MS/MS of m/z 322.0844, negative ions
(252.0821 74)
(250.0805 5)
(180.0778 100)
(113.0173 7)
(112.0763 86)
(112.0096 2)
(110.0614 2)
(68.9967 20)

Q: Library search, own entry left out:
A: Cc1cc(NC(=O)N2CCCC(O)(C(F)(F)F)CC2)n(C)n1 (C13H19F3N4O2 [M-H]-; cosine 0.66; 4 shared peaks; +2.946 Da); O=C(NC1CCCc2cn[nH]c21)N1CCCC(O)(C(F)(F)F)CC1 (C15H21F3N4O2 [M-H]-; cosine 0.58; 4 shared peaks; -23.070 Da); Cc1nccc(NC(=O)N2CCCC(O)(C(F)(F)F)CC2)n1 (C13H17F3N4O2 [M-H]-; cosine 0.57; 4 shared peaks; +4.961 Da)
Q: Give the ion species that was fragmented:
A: [M-H]-
Q: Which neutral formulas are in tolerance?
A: C12H16F3N3O2S (+0.4 ppm), C17H19ClFNS (+1.9 ppm), C9H18ClN7O2S (-4.5 ppm), C12H22ClN3OS2 (+7.4 ppm), C22H13NO2 (-9.1 ppm); 64 CHNOPSFCl formulas within 10 ppm
Q: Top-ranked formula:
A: C12H16F3N3O2S
Q: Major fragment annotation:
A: 252.0821 C11H14N3O2S-; 112.0763 C6H10NO-; 68.9967 CF3-
Q: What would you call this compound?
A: N-(5-methyl-1,3-thiazol-2-yl)-4-(2,2,2-trifluoro-1-hydroxyethyl)piperidine-1-carboxamide
Q: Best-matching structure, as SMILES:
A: Cc1cnc(NC(=O)N2CCC(C(O)C(F)(F)F)CC2)s1
Q: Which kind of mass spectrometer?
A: Bruker timsTOF Pro 2
Q: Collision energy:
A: 40 eV
Q: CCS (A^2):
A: 170.9
